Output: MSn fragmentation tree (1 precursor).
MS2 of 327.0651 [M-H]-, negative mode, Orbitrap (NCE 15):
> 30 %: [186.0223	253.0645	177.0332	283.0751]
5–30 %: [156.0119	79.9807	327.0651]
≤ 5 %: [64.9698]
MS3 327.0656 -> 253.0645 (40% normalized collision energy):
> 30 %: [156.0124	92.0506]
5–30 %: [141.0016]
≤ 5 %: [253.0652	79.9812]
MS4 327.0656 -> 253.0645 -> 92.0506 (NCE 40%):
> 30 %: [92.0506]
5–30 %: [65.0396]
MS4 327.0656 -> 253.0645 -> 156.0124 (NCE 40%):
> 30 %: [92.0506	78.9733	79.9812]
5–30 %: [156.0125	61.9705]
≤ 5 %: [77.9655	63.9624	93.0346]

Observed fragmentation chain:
C13H15N2O6S- -(C2H2O3)-> C11H13N2O3S- -(C5H7NO)-> C6H6NO2S-
1. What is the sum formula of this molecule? C13H16N2O6S
2. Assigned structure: COc1ccc(S(=O)(=O)NC2CC(=O)N(C)C2)cc1C(=O)O
